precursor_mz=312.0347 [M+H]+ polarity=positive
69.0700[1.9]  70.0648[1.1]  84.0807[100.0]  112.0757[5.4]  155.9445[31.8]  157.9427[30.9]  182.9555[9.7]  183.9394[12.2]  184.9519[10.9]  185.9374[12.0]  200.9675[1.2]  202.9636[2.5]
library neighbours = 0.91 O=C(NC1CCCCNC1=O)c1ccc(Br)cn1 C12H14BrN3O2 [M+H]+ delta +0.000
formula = C12H14BrN3O2
fragments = 183.9394 C6H3BrNO+, 182.9555 C6H4BrN2+, 155.9445 C5H3BrN+, 112.0757 C6H10NO+, 84.0807 C5H10N+
smiles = O=C(NC1CCCCNC1=O)c1ncccc1Br
instrument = Bruker timsTOF Pro 2
collision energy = 40 eV
ccs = 157.8
